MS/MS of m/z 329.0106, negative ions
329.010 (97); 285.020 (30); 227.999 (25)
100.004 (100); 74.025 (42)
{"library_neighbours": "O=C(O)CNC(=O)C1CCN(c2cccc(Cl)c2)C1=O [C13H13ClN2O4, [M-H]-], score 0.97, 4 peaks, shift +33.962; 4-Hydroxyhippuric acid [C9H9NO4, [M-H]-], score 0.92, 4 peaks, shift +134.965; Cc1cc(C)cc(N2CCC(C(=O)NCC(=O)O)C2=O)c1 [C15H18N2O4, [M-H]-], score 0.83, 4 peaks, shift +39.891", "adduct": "[M-H]-", "formula": "C13H12Cl2N2O4", "fragments": "285.020 C12H11Cl2N2O2-; 227.999 C10H8Cl2NO-; 100.004 C3H2NO3-; 74.025 C2H4NO2-", "smiles": "O=C(O)CNC(=O)C1CCN(c2ccc(Cl)c(Cl)c2)C1=O", "instrument": "Bruker timsTOF Pro 2", "collision_energy": "20 eV", "ccs": "172.2"}
